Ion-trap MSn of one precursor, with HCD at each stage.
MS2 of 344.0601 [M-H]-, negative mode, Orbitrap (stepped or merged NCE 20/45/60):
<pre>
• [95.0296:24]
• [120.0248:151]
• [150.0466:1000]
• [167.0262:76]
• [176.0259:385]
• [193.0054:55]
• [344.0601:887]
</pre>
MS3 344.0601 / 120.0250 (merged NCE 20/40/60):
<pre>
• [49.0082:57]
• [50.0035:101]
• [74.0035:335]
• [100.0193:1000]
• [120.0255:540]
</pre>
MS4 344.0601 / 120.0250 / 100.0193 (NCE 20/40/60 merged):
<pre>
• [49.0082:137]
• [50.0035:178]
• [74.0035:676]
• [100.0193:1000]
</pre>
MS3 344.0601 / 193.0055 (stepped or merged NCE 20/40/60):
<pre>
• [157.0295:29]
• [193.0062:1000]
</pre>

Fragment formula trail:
C17H12ClFN3O2-, minus C10H9ClN2O2 gives C7H3FN-, minus FH gives C7H2N-
C17H12ClFN3O2-, minus C7H6FN3 gives C10H6ClO2-
1. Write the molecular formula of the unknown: C17H13ClFN3O2
2. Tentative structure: Clc1ccc2c(c1)C(C(=O)Nc1n[nH]c3ccc(F)cc13)CCO2
